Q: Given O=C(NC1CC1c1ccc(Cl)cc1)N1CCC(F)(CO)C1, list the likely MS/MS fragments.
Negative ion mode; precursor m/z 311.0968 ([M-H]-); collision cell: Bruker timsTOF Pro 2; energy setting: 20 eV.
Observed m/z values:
80.050 165 C5H6N-
164.027 160 C9H7ClN-
192.021 999
261.074 98
261.083 154
261.095 42
291.091 793 C15H16ClN2O2-
311.095 112
CCS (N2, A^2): 174.1
